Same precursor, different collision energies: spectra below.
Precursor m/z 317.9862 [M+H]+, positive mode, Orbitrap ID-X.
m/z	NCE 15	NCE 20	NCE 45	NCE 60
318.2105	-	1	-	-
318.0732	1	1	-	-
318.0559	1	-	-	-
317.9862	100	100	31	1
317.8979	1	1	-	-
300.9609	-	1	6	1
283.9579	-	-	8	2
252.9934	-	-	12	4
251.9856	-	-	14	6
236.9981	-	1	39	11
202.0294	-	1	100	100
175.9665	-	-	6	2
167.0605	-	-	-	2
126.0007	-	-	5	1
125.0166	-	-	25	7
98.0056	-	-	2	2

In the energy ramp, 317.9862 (C11H10Cl2N3O2S+) starts as the base peak and 202.0294 (C11H7ClN2+) ends as it.
Identify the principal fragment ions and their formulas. 236.9981 C11H7Cl2N2+; 202.0294 C11H7ClN2+. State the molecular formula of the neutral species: C11H9Cl2N3O2S. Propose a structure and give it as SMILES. NS(=O)(=O)c1cnccc1Nc1ccc(Cl)c(Cl)c1.
